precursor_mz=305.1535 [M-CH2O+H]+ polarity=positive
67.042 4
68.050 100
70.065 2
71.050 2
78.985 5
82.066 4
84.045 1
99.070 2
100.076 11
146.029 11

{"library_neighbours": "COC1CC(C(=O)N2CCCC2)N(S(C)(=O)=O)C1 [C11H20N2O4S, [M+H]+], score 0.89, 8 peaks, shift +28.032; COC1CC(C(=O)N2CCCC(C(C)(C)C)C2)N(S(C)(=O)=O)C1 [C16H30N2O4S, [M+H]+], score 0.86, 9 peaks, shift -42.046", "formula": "C15H22N6OS", "precursor_ion": "C14H21N6S+", "fragments": "68.050 C4H6N+, 67.042 C4H5N+", "smiles": "Cc1nc(C)cc(N2CCN(c3nc(CCOC)ns3)CC2)n1", "name": "4-{4-[3-(2-methoxyethyl)-1,2,4-thiadiazol-5-yl]piperazin-1-yl}-2,6-dimethylpyrimidine", "instrument": "Bruker timsTOF Pro 2", "collision_energy": "60 eV", "ccs": "167.2"}
